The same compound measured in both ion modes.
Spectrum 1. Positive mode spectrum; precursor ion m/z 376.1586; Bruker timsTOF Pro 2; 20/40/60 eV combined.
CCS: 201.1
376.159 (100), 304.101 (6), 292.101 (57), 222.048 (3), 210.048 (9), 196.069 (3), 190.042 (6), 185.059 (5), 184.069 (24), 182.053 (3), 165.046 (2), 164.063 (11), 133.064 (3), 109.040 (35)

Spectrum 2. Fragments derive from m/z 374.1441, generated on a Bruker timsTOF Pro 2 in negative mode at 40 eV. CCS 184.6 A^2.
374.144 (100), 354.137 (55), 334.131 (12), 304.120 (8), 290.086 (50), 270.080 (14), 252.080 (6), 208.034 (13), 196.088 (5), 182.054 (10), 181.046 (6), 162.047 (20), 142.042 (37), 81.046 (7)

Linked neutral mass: 375.1513 from 376.1586 as [M+H]+; 375.1514 from 374.1441 as [M-H]-
1. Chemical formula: C18H19F2N5O2
2. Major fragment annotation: from the [M-H]- precursor, 354.137 C18H17FN5O2-; 290.086 C13H10F2N5O-; 270.080 C13H9FN5O-; 162.047 C8H5FN3-; 142.042 C8H4N3-
3. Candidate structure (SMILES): Cc1c(C(=O)Nc2ccc3[nH]c(C(F)F)nc3c2)cnn1C1CCOCC1
